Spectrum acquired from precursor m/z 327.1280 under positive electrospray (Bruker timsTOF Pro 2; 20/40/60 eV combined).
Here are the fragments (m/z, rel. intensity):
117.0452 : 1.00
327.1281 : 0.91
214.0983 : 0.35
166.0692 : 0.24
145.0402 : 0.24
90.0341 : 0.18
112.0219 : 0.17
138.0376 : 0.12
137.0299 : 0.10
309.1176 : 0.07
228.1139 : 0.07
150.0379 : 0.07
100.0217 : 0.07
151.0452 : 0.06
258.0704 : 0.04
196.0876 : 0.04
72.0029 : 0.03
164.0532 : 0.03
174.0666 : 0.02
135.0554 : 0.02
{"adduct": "[M+H]+", "neutral_mass": "326.1201", "precursor_ion": "C17H19N4OS+", "fragments": "214.0983 C12H12N3O+; 166.0692 C9H12NS+; 145.0402 C8H5N2O+; 117.0452 C7H5N2+; 90.0341 C6H4N+", "formula": "C17H18N4OS", "rdbe": "11", "groups": "amide; nitrile; pyridine; piperidine; thiazole", "smiles": "Cc1csc(C2CCCCN2C(=O)c2ccc(C#N)c(C)n2)n1"}
